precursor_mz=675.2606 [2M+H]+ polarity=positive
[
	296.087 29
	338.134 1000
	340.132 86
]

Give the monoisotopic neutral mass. 337.1260. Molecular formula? C16H20FN3O2S. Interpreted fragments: 338.134 C16H21FN3O2S+. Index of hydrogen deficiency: 8. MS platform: Bruker timsTOF Pro 2. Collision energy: 40 eV. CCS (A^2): 242.0.
